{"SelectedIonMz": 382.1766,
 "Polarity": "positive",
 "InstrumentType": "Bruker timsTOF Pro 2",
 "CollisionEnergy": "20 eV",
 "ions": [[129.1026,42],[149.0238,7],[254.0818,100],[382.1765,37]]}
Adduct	[M+H]+
Formula	C21H23N3O4
Smiles	NC(=O)C1CCCN(Cc2ccc(NC(=O)c3ccc(C(=O)O)cc3)cc2)C1
